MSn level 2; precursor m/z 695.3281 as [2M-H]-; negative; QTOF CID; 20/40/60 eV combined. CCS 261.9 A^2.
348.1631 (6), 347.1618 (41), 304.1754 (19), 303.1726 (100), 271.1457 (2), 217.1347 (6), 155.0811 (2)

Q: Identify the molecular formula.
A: C18H24N2O5
Q: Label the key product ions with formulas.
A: 347.1618 C18H23N2O5-; 303.1726 C17H23N2O3-; 217.1347 C13H17N2O-
Q: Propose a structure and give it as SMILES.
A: COC(C)(C(=O)O)C(=O)N1CCC(NC(=O)c2cccc(C)c2)CC1
